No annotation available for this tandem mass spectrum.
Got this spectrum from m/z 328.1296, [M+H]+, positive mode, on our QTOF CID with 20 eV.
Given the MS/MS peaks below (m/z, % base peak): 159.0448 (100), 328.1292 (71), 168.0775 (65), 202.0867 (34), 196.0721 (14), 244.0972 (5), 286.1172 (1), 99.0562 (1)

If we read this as [M+H]+, the neutral should be 328.1296 - 1.0073 = 327.1223 Da.
Searched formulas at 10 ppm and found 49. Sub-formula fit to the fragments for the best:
C10H17N9O2S -0.8 ppm, 100%
C17H17N3O4 +1.3 ppm, 100%
C12H18ClN7O2 +3.9 ppm, 100%
C11H18N7O3P +4.4 ppm, 100%
Result: C17H17N3O4 (+1.3 ppm, RDBE 11). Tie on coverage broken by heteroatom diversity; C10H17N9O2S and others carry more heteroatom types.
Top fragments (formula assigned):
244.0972 C14H14NO3+, loss of C3H4N2O
202.0867 C12H12NO2+, loss of C5H6N2O2
196.0721 C8H10N3O3+, loss of C9H8O
168.0775 C7H10N3O2+, loss of C10H8O2
159.0448 C10H7O2+, loss of C7H11N3O2
Final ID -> o1c(C(=O)N2CCOC(c3nnc(C)o3)C2)c(C)c2ccccc12 | C17H17N3O4
